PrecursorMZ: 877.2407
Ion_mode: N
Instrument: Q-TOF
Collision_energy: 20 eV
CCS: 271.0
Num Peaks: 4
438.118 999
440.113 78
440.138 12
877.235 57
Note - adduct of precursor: [2M-H]-
Neutral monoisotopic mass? 439.1236
Which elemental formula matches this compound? C19H25N3O5S2
